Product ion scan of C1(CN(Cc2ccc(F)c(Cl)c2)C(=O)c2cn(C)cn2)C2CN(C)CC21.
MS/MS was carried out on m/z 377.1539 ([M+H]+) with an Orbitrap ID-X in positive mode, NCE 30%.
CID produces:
44.049 (4, C2H6N+), 58.065 (2, C3H8N+), 67.054 (5, C5H7+), 82.065 (5, C5H8N+), 110.096 (100, C7H12N+), 143.006 (3, C7H5ClF+)
